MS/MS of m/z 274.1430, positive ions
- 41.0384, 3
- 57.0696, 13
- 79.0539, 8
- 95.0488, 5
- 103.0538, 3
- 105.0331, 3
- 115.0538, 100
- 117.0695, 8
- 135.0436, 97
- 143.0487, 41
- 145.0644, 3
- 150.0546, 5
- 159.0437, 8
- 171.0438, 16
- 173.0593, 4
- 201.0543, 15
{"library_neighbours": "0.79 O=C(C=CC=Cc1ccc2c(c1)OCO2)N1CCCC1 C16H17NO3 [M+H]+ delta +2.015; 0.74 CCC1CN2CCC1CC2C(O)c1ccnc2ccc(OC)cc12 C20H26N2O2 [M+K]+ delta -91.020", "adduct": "[M+H]+", "candidate_formulas": "C11H20ClN5O (+0.3 ppm), C11H19F4NO2 (+1.9 ppm), C16H19NO3 (-2.8 ppm), C7H21FN5O3P (-3.2 ppm); 8 CHNOPSFCl formulas within 5 ppm", "formula": "C16H19NO3", "diagnostic_ions": "57.0696 = butyl cation", "smiles": "CC(C)CNC(=O)C=CC=Cc1ccc2c(c1)OCO2", "name": "Piperlonguminine", "reported_from": "Piper longum, Piper retrofractum, Zanthoxylum lemairei and 14 more", "instrument": "Orbitrap ID-X", "collision_energy": "NCE 60%"}
